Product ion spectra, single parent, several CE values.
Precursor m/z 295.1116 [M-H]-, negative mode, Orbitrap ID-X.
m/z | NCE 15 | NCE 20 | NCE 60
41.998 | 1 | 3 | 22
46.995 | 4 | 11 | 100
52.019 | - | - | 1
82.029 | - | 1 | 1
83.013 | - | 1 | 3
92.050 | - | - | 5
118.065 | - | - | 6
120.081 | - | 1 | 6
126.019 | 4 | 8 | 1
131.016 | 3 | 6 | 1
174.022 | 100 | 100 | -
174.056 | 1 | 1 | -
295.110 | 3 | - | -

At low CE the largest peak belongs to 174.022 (C6H8NO3S-); by high CE, 46.995 (CH3S-) is largest.
Q: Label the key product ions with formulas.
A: 174.022 C6H8NO3S-, 46.995 CH3S-, 41.998 CNO-
Q: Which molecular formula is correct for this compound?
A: C14H20N2O3S
Q: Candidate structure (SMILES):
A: CCN(C(=O)NC(CCSC)C(=O)O)c1ccccc1
